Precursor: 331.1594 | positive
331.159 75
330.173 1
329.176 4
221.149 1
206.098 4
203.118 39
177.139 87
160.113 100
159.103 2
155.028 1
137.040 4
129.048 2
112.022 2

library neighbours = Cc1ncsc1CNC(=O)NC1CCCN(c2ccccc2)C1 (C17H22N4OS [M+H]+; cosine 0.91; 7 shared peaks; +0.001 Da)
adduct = [M+H]+
candidate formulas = C17H22N4OS (+2.1 ppm), C16H24ClFN2O2 (+3.3 ppm), C11H22ClF3N6 (-7.7 ppm), C13H24F2O7 (+9.4 ppm); 45 CHNOPSFCl formulas within 10 ppm
formula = C17H22N4OS
fragments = 203.118 C12H15N2O+; 177.139 C11H17N2+; 160.113 C11H14N+
groups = aniline nitrogen, urea, benzene ring, piperidine, thiazole
smiles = Cc1ncc(CNC(=O)NC2CCCN(c3ccccc3)C2)s1
instrument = Bruker timsTOF Pro 2
collision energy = 20 eV
ccs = 179.8
